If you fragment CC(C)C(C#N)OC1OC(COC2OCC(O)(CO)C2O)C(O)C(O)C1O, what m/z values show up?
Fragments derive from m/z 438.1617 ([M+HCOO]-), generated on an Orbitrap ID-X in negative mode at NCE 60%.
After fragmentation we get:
(44.998,10%) (CHO2-),
(55.019,6%) (C3H3O-),
(59.013,95%) (C2H3O2-),
(69.034,9%) (C4H5O-),
(71.014,100%) (C3H3O2-),
(73.029,35%) (C3H5O2-),
(83.014,10%) (C4H3O2-),
(85.029,27%) (C4H5O2-),
(89.024,30%) (C3H5O3-),
(97.029,16%) (C5H5O2-),
(99.009,20%) (C4H3O3-),
(101.024,34%) (C4H5O3-),
(113.024,24%) (C5H5O3-),
(115.040,15%) (C5H7O3-),
(125.024,19%) (C6H5O3-),
(161.046,14%) (C6H9O5-)
